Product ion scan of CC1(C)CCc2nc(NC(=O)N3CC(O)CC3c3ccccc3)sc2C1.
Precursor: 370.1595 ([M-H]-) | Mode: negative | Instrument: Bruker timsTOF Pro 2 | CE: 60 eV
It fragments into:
181.080: 100 C9H13N2S-
142.067: 53 C10H8N-
154.071: 22 C8H12NS-
166.068: 18
160.077: 17 C10H10NO-
118.066: 16 C8H8N-
180.073: 10 C9H12N2S-
116.050: 9 C8H6N-
152.053: 7 C8H10NS-
179.063: 7 C9H11N2S-
116.046: 5
81.973: 5
